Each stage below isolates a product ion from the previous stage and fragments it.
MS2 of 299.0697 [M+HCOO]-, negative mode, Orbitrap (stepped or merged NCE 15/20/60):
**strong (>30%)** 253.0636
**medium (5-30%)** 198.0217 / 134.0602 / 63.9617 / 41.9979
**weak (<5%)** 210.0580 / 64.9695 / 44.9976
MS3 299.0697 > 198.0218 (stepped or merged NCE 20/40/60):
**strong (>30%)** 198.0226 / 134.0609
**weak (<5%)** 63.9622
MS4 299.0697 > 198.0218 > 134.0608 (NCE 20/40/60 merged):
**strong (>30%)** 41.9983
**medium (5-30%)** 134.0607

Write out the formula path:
C12H15N2O5S- -(C4H7NO2)-> C8H8NO3S- -(O2S)-> C8H8NO-
{"formula": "C11H14N2O3S", "smiles": "Cc1ccc(S(=O)(=O)NC2CC2)cc1C(N)=O"}
